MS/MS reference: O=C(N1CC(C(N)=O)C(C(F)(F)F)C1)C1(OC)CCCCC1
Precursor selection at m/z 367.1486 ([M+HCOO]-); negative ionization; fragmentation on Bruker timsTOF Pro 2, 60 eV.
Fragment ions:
productMz: [65.003,92.013,112.020,115.028,119.023,124.076,132.026,156.103,158.059,158.096,186.093,186.099,199.085,261.121,261.126,261.131]
intensity: [28,24,18,4,10,100,11,50,4,10,18,5,4,8,4,5]
Ion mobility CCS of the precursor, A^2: 179.3
